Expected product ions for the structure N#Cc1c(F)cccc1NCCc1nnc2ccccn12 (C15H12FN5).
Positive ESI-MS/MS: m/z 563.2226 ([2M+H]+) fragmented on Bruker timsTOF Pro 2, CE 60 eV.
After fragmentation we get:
large: m/z 134.071 [C7H8N3+] / 149.052 [C8H6FN2+] / 282.115 [C15H13FN5+]
medium: m/z 93.045 / 94.052 / 107.060 / 146.071 [C8H8N3+]
small: m/z 78.034
Ion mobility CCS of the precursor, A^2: 212.8
